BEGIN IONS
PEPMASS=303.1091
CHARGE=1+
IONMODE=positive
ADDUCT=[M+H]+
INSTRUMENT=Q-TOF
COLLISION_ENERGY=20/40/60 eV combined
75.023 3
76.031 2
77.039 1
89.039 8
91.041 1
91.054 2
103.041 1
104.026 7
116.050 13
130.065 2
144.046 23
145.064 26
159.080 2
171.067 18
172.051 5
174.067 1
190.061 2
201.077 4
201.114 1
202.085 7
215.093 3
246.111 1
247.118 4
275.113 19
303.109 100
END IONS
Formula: C14H14N4O4
Smiles: O=C(O)C1CN(C(=O)c2ccc(-n3ccnn3)cc2)CCO1
